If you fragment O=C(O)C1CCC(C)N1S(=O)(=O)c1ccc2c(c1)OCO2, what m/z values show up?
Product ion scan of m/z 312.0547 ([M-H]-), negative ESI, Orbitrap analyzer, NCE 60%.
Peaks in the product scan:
63.962 / 9%
65.003 / 9%
91.018 / 100%
109.029 / 67%
121.029 / 9%
184.991 / 23%
